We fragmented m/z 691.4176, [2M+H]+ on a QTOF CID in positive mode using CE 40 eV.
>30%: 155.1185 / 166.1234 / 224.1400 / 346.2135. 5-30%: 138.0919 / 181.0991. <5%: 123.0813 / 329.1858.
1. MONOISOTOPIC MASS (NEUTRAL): 345.2052
2. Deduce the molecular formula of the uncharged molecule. C19H27N3O3
3. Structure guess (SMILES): C12(CCC1)NC(=O)CCC2NC(=O)NCCOc1cc(C)cc(C)c1
